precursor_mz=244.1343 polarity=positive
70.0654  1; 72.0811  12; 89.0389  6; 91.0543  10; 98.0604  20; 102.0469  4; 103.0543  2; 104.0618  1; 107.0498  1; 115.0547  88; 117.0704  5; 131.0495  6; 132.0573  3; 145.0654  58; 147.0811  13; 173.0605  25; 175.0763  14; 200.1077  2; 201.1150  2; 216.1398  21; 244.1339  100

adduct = [M+H-NH3]+
formula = C15H20N2O2
fragments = 173.0605 C11H9O2+, 145.0654 C10H9O+, 115.0547 C9H7+
diagnostic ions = 91.0543 = benzyl/tropylium
smiles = COc1cccc2c1CCC2(N)C(=O)N1CCCC1
instrument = Bruker timsTOF Pro 2
collision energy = 20/40/60 eV combined
